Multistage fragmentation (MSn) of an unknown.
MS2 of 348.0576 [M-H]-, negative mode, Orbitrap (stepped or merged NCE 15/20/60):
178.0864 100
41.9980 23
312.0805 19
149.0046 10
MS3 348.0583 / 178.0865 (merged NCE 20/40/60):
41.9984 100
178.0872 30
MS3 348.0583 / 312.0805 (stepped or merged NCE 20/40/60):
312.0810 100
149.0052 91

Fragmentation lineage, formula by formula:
C16H15ClN3O2S-, minus C6H3ClN2S gives C10H12NO2-
C16H15ClN3O2S-, minus ClH gives C16H14N3O2S-
Question: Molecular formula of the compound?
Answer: C16H16ClN3O2S
Question: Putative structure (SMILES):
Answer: CCCOc1ccc(C(=O)NC(=S)Nc2cccnc2Cl)cc1
Question: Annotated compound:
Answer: N-[(2-chloropyridin-3-yl)carbamothioyl]-4-propoxybenzamide
